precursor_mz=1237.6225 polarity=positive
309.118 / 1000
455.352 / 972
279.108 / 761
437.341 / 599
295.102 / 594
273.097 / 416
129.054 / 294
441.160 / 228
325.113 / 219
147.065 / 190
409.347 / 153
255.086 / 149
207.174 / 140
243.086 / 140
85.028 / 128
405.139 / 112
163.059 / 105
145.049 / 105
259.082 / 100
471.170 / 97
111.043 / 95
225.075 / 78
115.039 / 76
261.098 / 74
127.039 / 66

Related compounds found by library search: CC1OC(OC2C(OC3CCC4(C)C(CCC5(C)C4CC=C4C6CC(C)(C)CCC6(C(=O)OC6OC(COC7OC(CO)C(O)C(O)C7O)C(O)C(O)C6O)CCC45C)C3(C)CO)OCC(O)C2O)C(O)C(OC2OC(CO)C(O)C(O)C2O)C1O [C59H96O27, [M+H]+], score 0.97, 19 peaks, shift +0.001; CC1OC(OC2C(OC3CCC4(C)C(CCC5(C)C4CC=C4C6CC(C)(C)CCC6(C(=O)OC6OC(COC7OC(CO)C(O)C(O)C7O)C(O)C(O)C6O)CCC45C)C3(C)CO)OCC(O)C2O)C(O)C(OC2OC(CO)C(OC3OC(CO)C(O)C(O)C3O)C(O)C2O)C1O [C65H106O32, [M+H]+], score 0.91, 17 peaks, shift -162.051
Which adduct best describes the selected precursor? [M+H]+
What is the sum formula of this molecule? C59H96O27
Note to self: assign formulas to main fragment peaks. 309.118 C12H21O9+; 295.102 C11H19O9+; 279.108 C11H19O8+; 273.097 C12H17O7+; 129.054 C6H9O3+
What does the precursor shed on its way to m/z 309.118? C47H76O18
To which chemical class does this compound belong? Lipids and lipid-like molecules > Prenol lipids
What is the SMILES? CC1OC(OCC2OC(OCC3OC(OC(=O)C45CCC(C)(C)CC4C4=CCC6C7(C)CCC(OC8OCC(O)C(O)C8OC8OC(CO)C(O)C(O)C8O)C(C)(CO)C7CCC6(C)C4(C)CC5)C(O)C(O)C3O)C(O)C(O)C2O)C(O)C(O)C1O
Best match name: Cauloside F
Producer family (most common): Ranunculaceae
Which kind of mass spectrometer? Orbitrap ID-X
Which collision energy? 15% (normalized)
